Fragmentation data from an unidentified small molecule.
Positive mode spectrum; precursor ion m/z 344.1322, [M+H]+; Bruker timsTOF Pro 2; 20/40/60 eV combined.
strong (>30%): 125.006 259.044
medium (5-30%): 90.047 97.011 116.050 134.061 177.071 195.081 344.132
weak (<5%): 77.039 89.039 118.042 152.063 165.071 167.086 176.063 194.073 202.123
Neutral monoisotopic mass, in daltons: 343.1242. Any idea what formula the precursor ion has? C19H22NO3S+. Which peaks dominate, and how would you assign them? 259.044 C14H11O3S+, 202.123 C13H16NO+, 134.061 C8H8NO+, 125.006 C6H5OS+, 118.042 C8H6O+, 116.050 C8H6N+, 97.011 C5H5S+, 90.047 C7H6+. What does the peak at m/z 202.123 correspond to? C13H16NO+. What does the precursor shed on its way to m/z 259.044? C5H11N. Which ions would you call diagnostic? 77.039 = phenyl. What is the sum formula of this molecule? C19H21NO3S. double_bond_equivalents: 10. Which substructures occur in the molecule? amide; benzene ring. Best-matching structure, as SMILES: O=C(NC1CCCC1)c1ccccc1CS(=O)(=O)c1ccccc1.
